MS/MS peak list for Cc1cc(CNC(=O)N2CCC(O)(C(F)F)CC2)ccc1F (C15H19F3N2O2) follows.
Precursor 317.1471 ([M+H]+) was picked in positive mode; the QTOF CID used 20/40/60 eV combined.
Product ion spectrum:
317.148 (71), 178.068 (32), 152.089 (41), 134.078 (15), 123.061 (100), 114.072 (12), 103.055 (10), 97.045 (3), 77.039 (9)
Ion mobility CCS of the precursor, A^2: 171.7
